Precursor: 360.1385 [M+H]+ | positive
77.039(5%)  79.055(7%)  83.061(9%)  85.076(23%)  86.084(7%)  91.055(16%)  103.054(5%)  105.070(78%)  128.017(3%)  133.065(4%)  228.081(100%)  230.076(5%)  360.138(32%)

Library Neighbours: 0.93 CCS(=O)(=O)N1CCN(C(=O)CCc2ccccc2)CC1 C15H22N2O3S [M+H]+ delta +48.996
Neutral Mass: 359.1304
Formula: C18H21N3O3S
Smiles: O=C(CCc1ccccc1)N1CCN(S(=O)(=O)c2cccnc2)CC1
Instrument: Bruker timsTOF Pro 2
Collision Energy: stepped 20/40/60 eV
Ccs: 172.2
